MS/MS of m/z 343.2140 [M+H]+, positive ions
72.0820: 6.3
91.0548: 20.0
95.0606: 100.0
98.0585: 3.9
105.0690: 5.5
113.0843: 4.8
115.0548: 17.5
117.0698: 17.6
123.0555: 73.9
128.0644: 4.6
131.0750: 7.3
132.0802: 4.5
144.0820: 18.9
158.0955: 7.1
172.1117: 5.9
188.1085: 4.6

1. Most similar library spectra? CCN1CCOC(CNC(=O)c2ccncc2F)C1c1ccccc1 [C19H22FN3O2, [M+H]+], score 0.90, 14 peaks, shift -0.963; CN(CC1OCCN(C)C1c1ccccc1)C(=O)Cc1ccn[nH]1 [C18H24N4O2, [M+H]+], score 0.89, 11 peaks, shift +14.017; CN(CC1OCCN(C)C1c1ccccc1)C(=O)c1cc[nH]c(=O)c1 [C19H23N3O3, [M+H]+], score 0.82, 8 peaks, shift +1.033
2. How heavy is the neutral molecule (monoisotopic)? 342.2056
3. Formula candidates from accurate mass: C19H26N4O2 (+3.4 ppm), C19H34OS2 (+4.7 ppm), C24H26N2 (-8.4 ppm), C9H30N10S2 (-8.5 ppm); 32 CHNOPSFCl formulas within 10 ppm
4. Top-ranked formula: C19H26N4O2
5. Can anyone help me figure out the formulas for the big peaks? 144.0820 C10H10N+, 123.0555 C6H7N2O+, 117.0698 C9H9+, 95.0606 C5H7N2+, 91.0548 C7H7+
6. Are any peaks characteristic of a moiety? 91.0548 = benzyl/tropylium
7. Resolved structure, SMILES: CCN1CCOC(CNC(=O)Cc2ccnn2C)C1c1ccccc1
8. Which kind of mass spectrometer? Bruker timsTOF Pro 2
9. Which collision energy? 60 eV
10. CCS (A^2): 175.4
